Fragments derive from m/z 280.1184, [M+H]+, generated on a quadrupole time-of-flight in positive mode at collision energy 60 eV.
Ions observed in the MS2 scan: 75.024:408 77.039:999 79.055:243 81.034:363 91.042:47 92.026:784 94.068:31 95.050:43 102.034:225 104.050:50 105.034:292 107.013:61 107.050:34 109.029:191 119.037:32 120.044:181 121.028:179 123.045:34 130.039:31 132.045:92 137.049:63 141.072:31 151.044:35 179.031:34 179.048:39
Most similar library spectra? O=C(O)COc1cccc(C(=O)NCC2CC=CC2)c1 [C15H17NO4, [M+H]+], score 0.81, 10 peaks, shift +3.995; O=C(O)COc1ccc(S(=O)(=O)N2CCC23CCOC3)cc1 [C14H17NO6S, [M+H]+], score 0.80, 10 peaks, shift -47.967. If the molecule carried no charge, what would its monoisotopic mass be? 279.1107. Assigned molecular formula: C14H17NO5. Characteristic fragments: 105.034 = benzoyl; 77.039 = phenyl. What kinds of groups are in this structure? carboxylic acid; amide; benzene ring. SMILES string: CC1(NC(=O)c2cccc(OCC(=O)O)c2)CCOC1.
